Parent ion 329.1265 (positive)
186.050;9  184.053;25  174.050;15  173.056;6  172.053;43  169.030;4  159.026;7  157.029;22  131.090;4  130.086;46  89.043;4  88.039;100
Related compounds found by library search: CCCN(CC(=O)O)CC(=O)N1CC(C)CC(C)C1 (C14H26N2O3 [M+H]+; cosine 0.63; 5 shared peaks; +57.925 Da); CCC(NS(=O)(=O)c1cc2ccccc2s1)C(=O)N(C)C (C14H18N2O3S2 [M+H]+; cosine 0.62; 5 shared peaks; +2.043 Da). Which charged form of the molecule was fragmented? [M+H]+. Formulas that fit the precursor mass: C15H21ClN2O4 (+0.7 ppm), C21H16N2O2 (-6.0 ppm), C16H16N4O4 (+6.3 ppm), C10H21FN4O5S (-7.5 ppm), C9H19F2N6O3P (-9.8 ppm); 59 CHNOPSFCl formulas within 10 ppm. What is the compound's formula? C15H21ClN2O4. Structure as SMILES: COc1cc(Cl)c(C)cc1NC(=O)CN(CC(=O)O)C(C)C. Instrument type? Bruker timsTOF Pro 2. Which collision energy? 40 eV. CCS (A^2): 178.3.
